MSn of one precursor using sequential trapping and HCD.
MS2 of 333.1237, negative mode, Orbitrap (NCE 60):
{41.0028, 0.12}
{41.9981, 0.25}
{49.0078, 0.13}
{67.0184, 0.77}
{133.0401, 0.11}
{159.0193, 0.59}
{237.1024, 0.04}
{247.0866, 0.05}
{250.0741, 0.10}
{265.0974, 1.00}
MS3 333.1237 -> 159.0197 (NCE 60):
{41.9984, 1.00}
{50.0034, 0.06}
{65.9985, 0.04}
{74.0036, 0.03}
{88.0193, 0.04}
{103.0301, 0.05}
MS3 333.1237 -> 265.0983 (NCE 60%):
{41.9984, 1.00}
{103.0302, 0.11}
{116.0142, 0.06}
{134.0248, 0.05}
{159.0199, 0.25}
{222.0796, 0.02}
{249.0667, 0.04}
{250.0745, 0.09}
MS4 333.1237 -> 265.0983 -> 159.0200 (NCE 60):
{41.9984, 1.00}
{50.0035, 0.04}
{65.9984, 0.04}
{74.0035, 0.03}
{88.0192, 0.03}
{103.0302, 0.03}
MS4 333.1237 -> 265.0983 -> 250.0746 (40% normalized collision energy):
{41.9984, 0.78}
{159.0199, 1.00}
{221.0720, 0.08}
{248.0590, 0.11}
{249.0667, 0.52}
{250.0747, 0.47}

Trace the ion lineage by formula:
C20H17N2O3- -(C12H14O)-> C8H3N2O2-
C20H17N2O3- -(C4H4O)-> C16H13N2O2- -(C8H10)-> C8H3N2O2-
C20H17N2O3- -(C4H4O)-> C16H13N2O2- -(CH3)-> C15H10N2O2-
Adduct: [M-H]-
Formula: C20H18N2O3
Smiles: CCc1ccc(C(=O)Nc2cccc(NC(=O)c3ccco3)c2)cc1
